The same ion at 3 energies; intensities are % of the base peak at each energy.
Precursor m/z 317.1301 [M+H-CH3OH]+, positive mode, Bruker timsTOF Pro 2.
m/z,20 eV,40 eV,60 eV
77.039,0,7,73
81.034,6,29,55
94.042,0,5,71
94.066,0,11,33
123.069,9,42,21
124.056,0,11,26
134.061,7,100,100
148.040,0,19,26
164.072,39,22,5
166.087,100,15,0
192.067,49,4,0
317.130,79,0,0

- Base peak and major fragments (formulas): 192.067 C10H10NO3+, 148.040 C8H6NO2+, 124.056 C7H7FN+, 94.066 C6H8N+
- Predicted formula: C18H21FN2O4
- Can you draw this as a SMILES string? COCc1ccc(C2COCCN2C(=O)Nc2cccc(C)c2F)o1
